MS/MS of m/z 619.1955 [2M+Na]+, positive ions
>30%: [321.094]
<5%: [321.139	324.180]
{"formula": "C13H13F3N4O", "instrument": "Bruker timsTOF Pro 2", "collision_energy": "20/40/60 eV combined"}
